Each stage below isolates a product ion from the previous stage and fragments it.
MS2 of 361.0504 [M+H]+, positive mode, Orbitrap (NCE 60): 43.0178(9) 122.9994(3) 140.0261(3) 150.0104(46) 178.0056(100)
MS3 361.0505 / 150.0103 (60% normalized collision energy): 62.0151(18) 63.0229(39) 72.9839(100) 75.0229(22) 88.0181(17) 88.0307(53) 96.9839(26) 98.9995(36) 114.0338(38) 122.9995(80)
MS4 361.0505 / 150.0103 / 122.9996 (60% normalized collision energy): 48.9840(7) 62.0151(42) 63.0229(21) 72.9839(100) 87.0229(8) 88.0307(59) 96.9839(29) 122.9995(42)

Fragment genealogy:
C18H15Cl2N2O2+, minus C10H10ClNO2 gives C8H5ClN+, minus CHN gives C7H4Cl+
{"formula": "C18H14Cl2N2O2", "smiles": "c1cccc(-c2noc(C)c2C(=O)N(C)c2ccc(Cl)cc2)c1Cl", "name": "TGR5 Receptor Agonist"}
